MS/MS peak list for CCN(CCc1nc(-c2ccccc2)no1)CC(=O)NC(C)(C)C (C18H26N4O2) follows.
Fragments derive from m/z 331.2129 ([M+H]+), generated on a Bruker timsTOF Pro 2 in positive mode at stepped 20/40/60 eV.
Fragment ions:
big peaks, 30-100%: 115.0870, 171.1500. mid-size peaks, 5-30%: 131.0608, 331.2131. small peaks, 0-5%: 77.0385, 86.0600, 86.0964, 145.0398, 159.1499, 230.1289.
Ion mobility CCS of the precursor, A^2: 183.8
